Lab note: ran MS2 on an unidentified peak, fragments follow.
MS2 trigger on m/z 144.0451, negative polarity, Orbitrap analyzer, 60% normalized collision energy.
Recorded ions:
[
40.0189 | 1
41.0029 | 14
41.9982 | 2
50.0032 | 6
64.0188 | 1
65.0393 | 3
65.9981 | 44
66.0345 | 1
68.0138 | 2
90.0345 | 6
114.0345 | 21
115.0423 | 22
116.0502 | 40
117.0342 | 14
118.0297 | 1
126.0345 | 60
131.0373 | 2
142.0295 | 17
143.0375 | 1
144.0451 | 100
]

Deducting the [M-H]- adduct from the precursor gives 144.0451 + 1.0073 = 145.0524 Da.
With 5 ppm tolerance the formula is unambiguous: C9H7NO (-2.7 ppm, RDBE 7).
Here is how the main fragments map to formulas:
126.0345 C9H4N-, loss of water (H2O)
116.0502 C8H6N-, loss of carbon monoxide (CO)
115.0423 C8H5N-, loss of CHO
114.0345 C8H4N-, loss of formaldehyde (CH2O)
Classification: Indoles
Confirmed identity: INDOLE-3-CARBOXALDEHYDE, C9H7NO, O=Cc1c[nH]c2ccccc12
